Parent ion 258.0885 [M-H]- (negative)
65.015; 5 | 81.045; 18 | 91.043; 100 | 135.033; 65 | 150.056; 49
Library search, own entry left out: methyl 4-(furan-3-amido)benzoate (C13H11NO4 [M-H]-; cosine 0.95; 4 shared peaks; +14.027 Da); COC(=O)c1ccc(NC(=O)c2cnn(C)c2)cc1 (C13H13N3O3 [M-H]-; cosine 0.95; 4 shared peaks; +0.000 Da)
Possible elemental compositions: C13H13N3O3 (+0.3 ppm), C8H13F4N3O2 (+5.4 ppm), C10H20ClF2NS (-5.9 ppm), C11H18NO4P (-6.1 ppm); 20 CHNOPSFCl formulas within 10 ppm
Formula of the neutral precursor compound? C13H13N3O3
Product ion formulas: 150.056 C8H8NO2-, 135.033 C7H5NO2-, 91.043 C6H5N-, 81.045 C4H5N2-, 65.015 C3HN2-
Substructure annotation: ester; amide; methoxy; benzene ring; pyrazole
Compound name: methyl 3-(1-methyl-1H-pyrazole-4-amido)benzoate
Elucidated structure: COC(=O)c1cccc(NC(=O)c2cnn(C)c2)c1
Instrument: Bruker timsTOF Pro 2
Energy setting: 40 eV
CCS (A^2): 165.0
